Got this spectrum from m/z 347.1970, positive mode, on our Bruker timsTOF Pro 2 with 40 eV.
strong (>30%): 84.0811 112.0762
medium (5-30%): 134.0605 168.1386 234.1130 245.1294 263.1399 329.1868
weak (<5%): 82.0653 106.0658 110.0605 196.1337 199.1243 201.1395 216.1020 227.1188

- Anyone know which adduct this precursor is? [M+H]+
- Mass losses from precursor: H2O (water) to 329.1868
- Which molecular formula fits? C19H26N2O4
- 2D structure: CCC(C)C(=O)N1CCCC(C(=O)Nc2cc(C(=O)O)ccc2C)C1
